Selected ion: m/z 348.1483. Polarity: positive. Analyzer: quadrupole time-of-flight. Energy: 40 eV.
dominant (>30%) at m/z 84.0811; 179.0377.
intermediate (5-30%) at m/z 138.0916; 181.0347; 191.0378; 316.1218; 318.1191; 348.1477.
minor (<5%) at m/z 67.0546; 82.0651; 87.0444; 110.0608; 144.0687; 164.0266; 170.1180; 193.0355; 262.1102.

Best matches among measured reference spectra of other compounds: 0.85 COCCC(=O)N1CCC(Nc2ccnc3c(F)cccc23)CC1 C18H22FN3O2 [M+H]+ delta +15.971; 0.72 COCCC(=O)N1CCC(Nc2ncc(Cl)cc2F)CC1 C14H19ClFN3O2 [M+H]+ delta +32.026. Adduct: [M+H]+. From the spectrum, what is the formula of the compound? C18H22ClN3O2. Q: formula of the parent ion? C18H23ClN3O2+. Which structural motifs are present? amide; methoxy; benzene ring; pyridine; piperidine; aryl chloride. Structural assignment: COCCC(=O)N1CCC(Nc2ccnc3cc(Cl)ccc23)CC1.
